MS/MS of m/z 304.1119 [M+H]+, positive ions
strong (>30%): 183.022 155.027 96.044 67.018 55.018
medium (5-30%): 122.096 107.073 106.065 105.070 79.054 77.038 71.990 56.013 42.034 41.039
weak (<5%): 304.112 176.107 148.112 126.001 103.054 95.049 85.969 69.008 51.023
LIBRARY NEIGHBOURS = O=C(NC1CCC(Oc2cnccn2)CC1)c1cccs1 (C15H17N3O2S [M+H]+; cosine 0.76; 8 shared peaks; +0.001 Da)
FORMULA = C15H17N3O2S
FRAGMENTS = 183.022 C7H7N2O2S+; 155.027 C6H7N2OS+; 122.096 C8H12N+; 107.073 C7H9N+; 106.065 C7H8N+; 105.070 C8H9+; 71.990 C2H2NS+; 56.013 C2H2NO+
RDBE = 9
GROUPS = amide, thioether, benzene ring, pyrimidine
SMILES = c1(C)ccc(C)cc1NC(=O)CSc1nc(=O)cc(C)[nH]1
INSTRUMENT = Orbitrap ID-X, MSn scans merged into one pseudo-MS2
COLLISION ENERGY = merged NCE 15/20/40/60
